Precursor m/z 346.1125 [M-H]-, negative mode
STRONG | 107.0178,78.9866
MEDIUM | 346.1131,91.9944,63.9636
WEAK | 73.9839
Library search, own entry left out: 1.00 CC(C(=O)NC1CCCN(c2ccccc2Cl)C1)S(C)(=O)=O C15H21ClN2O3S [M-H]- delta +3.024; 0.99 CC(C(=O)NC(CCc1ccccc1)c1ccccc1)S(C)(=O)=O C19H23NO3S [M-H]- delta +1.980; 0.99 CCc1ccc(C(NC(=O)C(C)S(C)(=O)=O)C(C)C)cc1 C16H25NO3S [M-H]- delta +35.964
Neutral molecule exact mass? 347.1191
Empirical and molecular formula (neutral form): C18H21NO4S
What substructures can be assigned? amide; sulfone; benzene ring
Write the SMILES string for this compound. CC(NC(=O)C(C)S(C)(=O)=O)c1ccc(Oc2ccccc2)cc1
MS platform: Bruker timsTOF Pro 2
CE: 20/40/60 eV combined
Collision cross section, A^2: 188.8
